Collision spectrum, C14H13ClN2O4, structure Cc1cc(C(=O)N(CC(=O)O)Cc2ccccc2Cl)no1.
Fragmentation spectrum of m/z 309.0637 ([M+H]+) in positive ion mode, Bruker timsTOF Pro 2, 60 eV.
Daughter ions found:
89.0392 31 C7H5+
99.0001 19
125.0157 100 C7H6Cl+
CCS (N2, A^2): 164.8
